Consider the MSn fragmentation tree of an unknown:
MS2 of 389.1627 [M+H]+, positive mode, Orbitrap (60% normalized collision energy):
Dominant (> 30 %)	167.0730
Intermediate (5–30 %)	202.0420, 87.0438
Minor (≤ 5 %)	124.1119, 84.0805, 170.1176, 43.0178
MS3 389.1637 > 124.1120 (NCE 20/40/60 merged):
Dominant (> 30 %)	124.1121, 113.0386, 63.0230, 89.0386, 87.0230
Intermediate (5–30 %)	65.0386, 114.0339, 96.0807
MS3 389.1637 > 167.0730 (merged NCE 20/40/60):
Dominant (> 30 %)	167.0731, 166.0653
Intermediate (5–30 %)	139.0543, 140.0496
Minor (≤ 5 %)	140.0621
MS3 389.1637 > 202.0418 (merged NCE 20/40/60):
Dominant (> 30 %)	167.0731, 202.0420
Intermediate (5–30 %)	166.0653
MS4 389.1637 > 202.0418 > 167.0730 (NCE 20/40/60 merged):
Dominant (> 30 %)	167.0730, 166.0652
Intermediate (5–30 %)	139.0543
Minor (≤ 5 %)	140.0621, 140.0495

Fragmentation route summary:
C21H26ClN2O3+ -(C13H12ClNO3)-> C8H14N+
C21H26ClN2O3+ -(C9H17ClNO3)-> C12H9N+
C21H26ClN2O3+ -(C9H17NO3)-> C12H9ClN+ -(Cl)-> C12H9N+
Question: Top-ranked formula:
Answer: C21H25ClN2O3
Question: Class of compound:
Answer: Benzenoids > Benzene and substituted derivatives > Benzylethers
Question: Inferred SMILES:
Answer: c1(C(OC2CCN(CCCC(=O)O)CC2)c2ccc(Cl)cc2)ccccn1
Question: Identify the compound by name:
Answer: Bepotastine
